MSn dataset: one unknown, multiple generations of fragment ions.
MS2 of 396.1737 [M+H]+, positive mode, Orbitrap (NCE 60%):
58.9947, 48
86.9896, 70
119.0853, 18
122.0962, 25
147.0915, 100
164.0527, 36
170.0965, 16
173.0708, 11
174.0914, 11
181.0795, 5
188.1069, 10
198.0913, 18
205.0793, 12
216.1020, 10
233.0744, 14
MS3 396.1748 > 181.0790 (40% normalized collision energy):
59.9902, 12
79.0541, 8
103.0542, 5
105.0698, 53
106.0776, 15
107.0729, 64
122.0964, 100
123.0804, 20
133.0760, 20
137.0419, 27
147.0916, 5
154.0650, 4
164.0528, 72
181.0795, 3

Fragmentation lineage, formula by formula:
C22H26N3O2S+ -(C13H13NO2)-> C9H13N2S+
FORMULA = C22H25N3O2S
SMILES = c1c(NC2=NC(=O)C(CC(=O)Nc3c(C)cc(C)cc3C)S2)ccc(C)c1C
